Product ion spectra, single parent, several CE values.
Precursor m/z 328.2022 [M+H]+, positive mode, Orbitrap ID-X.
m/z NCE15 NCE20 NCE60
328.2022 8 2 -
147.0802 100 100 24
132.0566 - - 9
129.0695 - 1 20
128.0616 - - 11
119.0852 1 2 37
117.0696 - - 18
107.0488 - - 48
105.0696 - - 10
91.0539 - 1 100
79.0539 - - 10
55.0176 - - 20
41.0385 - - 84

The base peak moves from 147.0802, C10H11O+, at the lowest energy to 91.0539, C7H7+, at the highest.
Main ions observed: 147.0802 C10H11O+; 129.0695 C10H9+; 128.0616 C10H8+; 119.0852 C9H11+; 117.0696 C9H9+; 107.0488 C7H7O+; 105.0696 C8H9+; 91.0539 C7H7+. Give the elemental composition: C19H25N3O2. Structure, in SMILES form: OC1CC(Cn2cccn2)CC1NCc1ccc(OC2CC2)cc1. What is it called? rac-(1R,2R)-2-{[(4-cyclopropoxyphenyl)methyl]amino}-4-[(1H-pyrazol-1-yl)methyl]cyclopentan-1-ol.
